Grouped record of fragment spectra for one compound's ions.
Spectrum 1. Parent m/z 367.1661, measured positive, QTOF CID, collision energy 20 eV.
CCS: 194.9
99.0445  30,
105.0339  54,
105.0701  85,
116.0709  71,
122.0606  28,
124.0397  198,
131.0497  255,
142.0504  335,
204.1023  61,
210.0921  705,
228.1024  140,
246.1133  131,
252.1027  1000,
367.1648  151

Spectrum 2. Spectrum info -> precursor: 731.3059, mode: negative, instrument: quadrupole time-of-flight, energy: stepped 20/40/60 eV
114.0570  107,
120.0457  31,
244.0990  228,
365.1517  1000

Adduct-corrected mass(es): 366.1588 from 367.1661 as [M+H]+; 366.1566 from 731.3059 as [2M-H]-.
FORMULA	C21H22N2O4
FRAGMENTS	from the [M+H]+ precursor, 252.1027 C16H14NO2+; 210.0921 C14H12NO+; 142.0504 C6H8NO3+; 131.0497 C9H7O+; 124.0397 C6H6NO2+
SMILES	O=C(CC(NC(=O)c1ccccc1)c1ccccc1)NCC1(C(=O)O)CC1
